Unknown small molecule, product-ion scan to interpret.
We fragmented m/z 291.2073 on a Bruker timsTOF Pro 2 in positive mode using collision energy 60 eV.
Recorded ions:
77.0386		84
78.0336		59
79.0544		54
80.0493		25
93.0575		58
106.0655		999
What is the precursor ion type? [M+H]+
Monoisotopic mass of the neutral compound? 290.1994
Peak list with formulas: 106.0655 C7H8N+; 93.0575 C6H7N+; 79.0544 C6H7+; 78.0336 C5H4N+; 77.0386 C6H5+
Any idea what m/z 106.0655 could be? C7H8N+
Which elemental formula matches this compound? C17H26N2O2
Proposed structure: c1cnccc1CCC(=O)NC(CO)CC1CCCCC1
